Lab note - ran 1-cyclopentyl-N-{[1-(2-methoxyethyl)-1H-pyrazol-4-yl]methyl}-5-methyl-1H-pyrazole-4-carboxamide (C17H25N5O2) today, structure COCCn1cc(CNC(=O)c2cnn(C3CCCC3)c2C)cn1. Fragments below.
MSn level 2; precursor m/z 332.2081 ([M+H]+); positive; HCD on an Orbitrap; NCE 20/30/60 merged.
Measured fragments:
ion at 59.049, 397; ion at 81.044, 333; ion at 95.060, 174; ion at 109.039, 353; ion at 127.086, 1000; ion at 139.086, 778; ion at 177.102, 302; ion at 206.129, 147
